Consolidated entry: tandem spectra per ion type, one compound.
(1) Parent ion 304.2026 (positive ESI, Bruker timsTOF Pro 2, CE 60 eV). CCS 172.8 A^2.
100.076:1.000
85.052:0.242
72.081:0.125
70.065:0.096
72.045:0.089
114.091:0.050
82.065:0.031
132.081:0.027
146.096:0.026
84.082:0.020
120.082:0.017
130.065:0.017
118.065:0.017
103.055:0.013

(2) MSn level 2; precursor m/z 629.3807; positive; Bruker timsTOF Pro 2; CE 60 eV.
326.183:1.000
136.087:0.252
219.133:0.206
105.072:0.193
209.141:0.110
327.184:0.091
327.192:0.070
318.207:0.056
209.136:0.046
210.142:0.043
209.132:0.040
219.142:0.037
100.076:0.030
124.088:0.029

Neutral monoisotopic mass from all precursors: 303.1953 from 304.2026 as [M+H]+, 303.1957 from 629.3807 as [2M+Na]+.
{"formula": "C17H25N3O2", "fragments": "from the [2M+Na]+ precursor, 136.087 C7H10N3+; 105.072 C8H9+", "smiles": "CC(NCC1CN(C)CCO1)C(=O)N1CCc2ccccc21"}
